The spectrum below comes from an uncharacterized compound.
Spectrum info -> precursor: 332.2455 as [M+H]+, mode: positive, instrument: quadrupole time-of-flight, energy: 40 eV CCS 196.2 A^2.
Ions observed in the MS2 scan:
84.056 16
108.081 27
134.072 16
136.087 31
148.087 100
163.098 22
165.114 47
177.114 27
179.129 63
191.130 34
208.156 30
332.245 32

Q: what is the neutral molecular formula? C18H29N5O
Structure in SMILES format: Cc1nnc(C2CN(C)CC23CN(C(=O)CC2CC(C)(C)C2)C3)[nH]1
